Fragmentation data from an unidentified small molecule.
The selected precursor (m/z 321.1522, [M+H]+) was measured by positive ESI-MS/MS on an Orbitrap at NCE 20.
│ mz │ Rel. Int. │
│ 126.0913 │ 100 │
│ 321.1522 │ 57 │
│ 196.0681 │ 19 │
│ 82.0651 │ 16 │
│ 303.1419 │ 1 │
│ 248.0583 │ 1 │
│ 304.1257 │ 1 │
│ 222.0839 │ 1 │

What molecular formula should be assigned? C16H18F2N4O. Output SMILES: O=C(CCC1CCNC1)Nc1cc(-c2cc(F)cc(F)c2)[nH]n1.
